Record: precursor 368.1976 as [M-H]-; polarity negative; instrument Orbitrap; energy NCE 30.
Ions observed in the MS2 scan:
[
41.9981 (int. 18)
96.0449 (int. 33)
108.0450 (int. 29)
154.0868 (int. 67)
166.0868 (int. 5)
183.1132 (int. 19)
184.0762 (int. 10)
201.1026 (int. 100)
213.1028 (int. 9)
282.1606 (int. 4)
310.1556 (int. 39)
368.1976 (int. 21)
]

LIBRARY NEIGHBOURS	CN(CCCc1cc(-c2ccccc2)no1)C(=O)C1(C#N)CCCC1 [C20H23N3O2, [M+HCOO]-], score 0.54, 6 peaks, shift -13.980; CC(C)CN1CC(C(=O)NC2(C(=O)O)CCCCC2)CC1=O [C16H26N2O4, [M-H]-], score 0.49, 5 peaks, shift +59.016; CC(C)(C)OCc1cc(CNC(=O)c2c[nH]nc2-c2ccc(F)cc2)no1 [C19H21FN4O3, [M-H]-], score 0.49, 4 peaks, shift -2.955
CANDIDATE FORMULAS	C21H27N3O3 (-1.0 ppm), C14H33ClN5O2P (-3.2 ppm), C18H28FN3O4 (-4.1 ppm); 21 CHNOPSFCl formulas within 5 ppm
FORMULA	C21H27N3O3
RDBE	10
SMILES	CCc1cccc2c(CC(=O)N3CCC4(CC3)NC(=O)C(CC)O4)c[nH]c12
